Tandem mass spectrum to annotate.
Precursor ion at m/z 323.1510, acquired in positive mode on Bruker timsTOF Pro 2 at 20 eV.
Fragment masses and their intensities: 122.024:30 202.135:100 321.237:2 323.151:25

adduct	[M+H]+
neutral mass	322.1430
precursor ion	C18H19N4O2+
formula	C18H18N4O2
rdbe	12
groups	amide, aniline nitrogen, nitrile, benzene ring, pyridine
smiles	N#Cc1ccccc1N1CCCN(C(=O)c2ccc(O)nc2)CC1
